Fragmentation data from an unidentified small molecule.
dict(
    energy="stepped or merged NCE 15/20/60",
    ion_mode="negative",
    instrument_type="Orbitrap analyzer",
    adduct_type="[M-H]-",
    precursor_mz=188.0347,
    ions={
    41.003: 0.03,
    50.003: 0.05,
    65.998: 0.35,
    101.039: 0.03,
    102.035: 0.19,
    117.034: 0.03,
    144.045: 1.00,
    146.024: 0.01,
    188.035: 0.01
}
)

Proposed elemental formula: C10H7NO3. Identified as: 5-Phenylisoxazole-4-carboxylic acid. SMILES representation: O=C(O)c1cnoc1-c1ccccc1.
